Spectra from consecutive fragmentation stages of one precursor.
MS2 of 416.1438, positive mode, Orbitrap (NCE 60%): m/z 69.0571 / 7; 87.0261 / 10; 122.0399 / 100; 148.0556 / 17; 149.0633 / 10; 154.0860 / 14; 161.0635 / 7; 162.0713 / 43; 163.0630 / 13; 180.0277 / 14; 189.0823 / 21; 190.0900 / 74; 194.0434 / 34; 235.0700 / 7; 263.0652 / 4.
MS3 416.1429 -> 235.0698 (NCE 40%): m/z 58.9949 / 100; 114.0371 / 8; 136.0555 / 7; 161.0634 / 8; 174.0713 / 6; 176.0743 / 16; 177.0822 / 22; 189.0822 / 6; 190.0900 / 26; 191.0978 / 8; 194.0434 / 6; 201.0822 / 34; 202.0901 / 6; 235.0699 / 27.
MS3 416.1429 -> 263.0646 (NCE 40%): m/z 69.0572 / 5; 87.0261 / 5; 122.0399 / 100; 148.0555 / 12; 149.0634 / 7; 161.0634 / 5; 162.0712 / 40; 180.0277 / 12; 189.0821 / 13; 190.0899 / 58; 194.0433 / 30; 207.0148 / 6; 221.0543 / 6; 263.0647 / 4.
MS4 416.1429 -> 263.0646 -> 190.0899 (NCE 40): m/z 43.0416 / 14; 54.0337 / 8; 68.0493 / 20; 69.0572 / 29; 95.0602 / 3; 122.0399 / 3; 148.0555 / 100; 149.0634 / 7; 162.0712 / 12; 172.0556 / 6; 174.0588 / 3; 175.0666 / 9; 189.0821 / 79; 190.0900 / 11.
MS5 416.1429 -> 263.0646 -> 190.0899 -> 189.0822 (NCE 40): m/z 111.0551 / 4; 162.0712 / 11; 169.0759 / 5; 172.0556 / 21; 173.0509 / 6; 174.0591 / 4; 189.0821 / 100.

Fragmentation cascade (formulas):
C21H23FN3O3S+ -(C9H11NO3)-> C12H12FN2S+
C21H23FN3O3S+ -(C8H11NO2)-> C13H12FN2OS+ -(C2HOS)-> C11H11FN2+ -(H)-> C11H10FN2+
Adduct: [M+H]+
Formula: C21H22FN3O3S
Smiles: O(C)c1ccc(NC(=O)CSC2=NC(C)(C)N=C2c2cccc(F)c2)cc1OC
